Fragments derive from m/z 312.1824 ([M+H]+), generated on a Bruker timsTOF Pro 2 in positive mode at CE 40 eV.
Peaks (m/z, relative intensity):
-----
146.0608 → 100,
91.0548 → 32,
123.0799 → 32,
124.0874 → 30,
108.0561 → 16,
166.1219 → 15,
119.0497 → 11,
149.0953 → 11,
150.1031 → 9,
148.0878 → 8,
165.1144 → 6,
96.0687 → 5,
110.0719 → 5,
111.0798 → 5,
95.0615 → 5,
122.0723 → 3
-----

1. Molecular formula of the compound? C17H21N5O
2. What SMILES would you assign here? COc1ccc(CNC2CCN(c3cnn(C)c3)C2)cc1C#N
